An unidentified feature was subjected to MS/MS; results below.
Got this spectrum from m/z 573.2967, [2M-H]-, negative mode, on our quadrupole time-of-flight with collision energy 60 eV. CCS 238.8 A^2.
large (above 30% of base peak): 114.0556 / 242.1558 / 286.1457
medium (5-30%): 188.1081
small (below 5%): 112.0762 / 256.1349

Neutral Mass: 287.1521
Precursor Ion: C34H41N2O6-
Fragments: 286.1457 C17H20NO3-; 242.1558 C16H20NO-; 188.1081 C12H14NO-; 114.0556 C5H8NO2-; 112.0762 C6H10NO-
Formula: C17H21NO3
Rdbe: 8
Groups: carboxylic acid; amide; benzene ring; pyrrolidine
Smiles: O=C(O)C1CCN(C(=O)CC2CCc3ccccc3C2)C1
Name: 1-[2-(1,2,3,4-tetrahydronaphthalen-2-yl)acetyl]pyrrolidine-3-carboxylic acid
